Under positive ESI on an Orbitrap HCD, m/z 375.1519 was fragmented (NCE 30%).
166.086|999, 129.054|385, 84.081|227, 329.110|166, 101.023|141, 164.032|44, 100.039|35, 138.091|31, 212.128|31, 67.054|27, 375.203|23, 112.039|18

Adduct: [M+H]+
Formula: C17H21F3N2O4
Precursor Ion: C17H22F3N2O4+
Smiles: CCOC(=O)CCC(=O)N1CCC(Oc2ccc(C(F)(F)F)cn2)CC1
